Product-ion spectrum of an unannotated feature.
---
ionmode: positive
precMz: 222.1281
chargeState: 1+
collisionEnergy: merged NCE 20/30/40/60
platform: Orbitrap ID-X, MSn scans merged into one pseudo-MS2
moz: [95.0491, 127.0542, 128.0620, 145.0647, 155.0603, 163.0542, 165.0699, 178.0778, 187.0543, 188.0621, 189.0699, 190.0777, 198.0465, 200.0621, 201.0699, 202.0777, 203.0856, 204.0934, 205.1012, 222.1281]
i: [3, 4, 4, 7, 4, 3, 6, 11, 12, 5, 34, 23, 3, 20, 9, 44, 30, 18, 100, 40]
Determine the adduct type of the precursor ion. [M+H]+
For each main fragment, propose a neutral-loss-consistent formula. 205.1012 C16H13+; 204.0934 C16H12+; 190.0777 C15H10+; 189.0699 C15H9+; 178.0778 C14H10+
Any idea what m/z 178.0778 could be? C14H10+
Neutral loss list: H3N (ammonia) to 205.1012
Molecular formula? C16H15N
Structure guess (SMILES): C12(C)NC(Cc3ccccc31)c1ccccc12
